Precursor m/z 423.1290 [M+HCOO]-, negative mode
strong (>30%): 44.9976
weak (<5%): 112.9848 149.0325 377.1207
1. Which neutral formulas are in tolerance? C14H23ClN4O6 (+0.5 ppm), C11H17F3N10S (-0.7 ppm), C18H17F3N4O2 (+1.2 ppm), C14H27N4O2PS2 (-1.3 ppm), C16H14N10O2 (+1.8 ppm); 65 CHNOPSFCl formulas within 5 ppm
2. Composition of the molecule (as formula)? C18H17F3N4O2
3. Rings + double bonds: 11
4. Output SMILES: Cc1oc(-c2ccccc2)nc1CCNC(=O)c1cn(C)nc1C(F)(F)F
5. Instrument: Orbitrap ID-X, MSn scans merged into one pseudo-MS2
6. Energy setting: merged NCE 15/20/40/60
